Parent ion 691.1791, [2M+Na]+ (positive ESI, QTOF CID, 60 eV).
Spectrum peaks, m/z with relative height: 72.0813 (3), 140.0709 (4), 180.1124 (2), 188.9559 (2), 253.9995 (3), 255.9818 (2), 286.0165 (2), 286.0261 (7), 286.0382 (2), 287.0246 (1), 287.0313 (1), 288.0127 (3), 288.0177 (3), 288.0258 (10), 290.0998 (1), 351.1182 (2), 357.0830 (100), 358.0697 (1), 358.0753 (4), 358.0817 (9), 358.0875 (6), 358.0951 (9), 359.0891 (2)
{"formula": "C14H14F4N2O3", "smiles": "O=C1CCCC(CNC(=O)c2c(F)ccc(OC(F)F)c2F)N1"}
